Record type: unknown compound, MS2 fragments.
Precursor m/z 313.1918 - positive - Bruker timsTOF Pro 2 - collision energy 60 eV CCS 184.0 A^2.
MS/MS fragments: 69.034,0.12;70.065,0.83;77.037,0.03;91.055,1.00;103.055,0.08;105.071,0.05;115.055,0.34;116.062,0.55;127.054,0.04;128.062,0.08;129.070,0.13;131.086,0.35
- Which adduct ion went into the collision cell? [M+H]+
- The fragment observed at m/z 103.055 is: C8H7+
- Which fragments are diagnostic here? 91.055 = benzyl/tropylium; 77.037 = phenyl; 70.065 = pyrrolinium (proline/pyrrolidine immonium)
- Best-fit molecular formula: C19H24N2O2
- Degrees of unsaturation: 9
- Which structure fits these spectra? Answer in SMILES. O=C(NCc1ccc(C2CC2)cc1)C1CCCN1C(=O)C1CC1
- Identified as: (2S)-1-cyclopropanecarbonyl-N-[(4-cyclopropylphenyl)methyl]pyrrolidine-2-carboxamide
